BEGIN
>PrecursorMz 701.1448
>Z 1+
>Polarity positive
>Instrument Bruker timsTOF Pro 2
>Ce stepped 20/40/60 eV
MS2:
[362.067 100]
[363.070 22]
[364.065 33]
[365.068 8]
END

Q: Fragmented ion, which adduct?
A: [2M+Na]+
Q: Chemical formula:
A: C18H14ClN3O2
